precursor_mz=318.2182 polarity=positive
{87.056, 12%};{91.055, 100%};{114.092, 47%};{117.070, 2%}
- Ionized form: [M+H]+
- What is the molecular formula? C18H27N3O2
- Annotated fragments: 114.092 C6H12NO+, 91.055 C7H7+, 87.056 C3H7N2O+
- Elucidated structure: CC(C)C(=O)NCCNC(=O)NC(c1ccccc1)C1CCC1
- MS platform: Bruker timsTOF Pro 2
- Collision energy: 60 eV
- Collision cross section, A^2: 267.9
